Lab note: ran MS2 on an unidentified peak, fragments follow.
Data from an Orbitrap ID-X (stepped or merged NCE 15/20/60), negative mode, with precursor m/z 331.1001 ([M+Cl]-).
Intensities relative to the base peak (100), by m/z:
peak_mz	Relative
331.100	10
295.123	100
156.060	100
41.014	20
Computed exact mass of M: 296.1307
Elemental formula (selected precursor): C13H20ClN4O2S-
Product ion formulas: 295.123 C13H19N4O2S-, 156.060 C6H10N3S-, 41.014 CHN2-
The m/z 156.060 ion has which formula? C6H10N3S-
Precursor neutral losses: ClH (hydrogen chloride) to 295.123
Best-fit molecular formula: C13H20N4O2S
rdbe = 6
Which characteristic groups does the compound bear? alcohol, urea
Can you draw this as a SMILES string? CC(C)(C)c1nsc(NC(=O)NC2C=CC(CO)C2)n1
